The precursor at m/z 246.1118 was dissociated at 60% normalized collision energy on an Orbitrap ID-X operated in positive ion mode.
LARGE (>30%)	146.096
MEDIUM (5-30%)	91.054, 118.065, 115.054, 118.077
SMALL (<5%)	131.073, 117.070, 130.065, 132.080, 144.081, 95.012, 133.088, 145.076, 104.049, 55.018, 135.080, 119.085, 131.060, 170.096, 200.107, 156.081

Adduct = [M+H]+
Fragments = 146.096 C10H12N+; 118.065 C8H8N+; 91.054 C7H7+
Diagnostic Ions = 91.054 = benzyl/tropylium
Formula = C14H15NO3
Groups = carboxylic acid, lactam, benzene ring
Smiles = c1(N2CC(C(=O)O)CC2=O)ccc2c(c1)CCC2
